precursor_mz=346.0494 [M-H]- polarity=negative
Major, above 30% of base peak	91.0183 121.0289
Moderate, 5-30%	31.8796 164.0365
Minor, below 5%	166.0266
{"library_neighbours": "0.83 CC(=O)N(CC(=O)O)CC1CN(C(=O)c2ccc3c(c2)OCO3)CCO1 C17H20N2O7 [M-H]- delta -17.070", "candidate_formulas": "C17H14ClNO5 (+1.8 ppm), C7H14F5N3O5S (-2.2 ppm), C8H15F5NO6P (+2.8 ppm); 104 CHNOPSFCl formulas within 10 ppm", "formula": "C17H14ClNO5", "fragments": "164.0365 C8H6NO3-, 121.0289 C7H5O2-, 91.0183 C6H3O-", "groups": "carboxylic acid; amide; benzene ring; aryl chloride", "smiles": "O=C(O)CC(NC(=O)c1ccc2c(c1)OCO2)c1cccc(Cl)c1", "instrument": "Bruker timsTOF Pro 2", "collision_energy": "60 eV", "ccs": "197.1"}
